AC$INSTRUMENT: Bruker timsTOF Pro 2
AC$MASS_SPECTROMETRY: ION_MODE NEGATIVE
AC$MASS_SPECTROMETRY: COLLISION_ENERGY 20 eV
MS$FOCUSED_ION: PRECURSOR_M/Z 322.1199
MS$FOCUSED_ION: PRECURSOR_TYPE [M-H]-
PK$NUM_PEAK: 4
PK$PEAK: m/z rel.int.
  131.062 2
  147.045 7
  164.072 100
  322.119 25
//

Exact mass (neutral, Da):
323.1270
Neutral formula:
C18H17N3O3
Peak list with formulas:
164.072 C9H10NO2-; 147.045 C9H7O2-
Compound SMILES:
O=C(Cc1cn2ccccc2n1)NC(Cc1ccccc1)C(=O)O
